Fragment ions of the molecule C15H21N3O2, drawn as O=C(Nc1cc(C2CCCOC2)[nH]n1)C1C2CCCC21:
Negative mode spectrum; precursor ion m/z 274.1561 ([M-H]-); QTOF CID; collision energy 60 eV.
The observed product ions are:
| m/z | rel. int. |
|---|---|
| 95.0483 | 28 |
| 107.0507 | 6 |
| 108.0563 | 21 |
| 121.0290 | 14 |
| 121.0637 | 14 |
| 134.0387 | 2 |
| 134.0725 | 31 |
| 136.0881 | 100 |
| 147.0434 | 4 |
| 162.0672 | 25 |
| 166.0986 | 29 |
| 192.0782 | 30 |
CCS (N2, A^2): 177.4
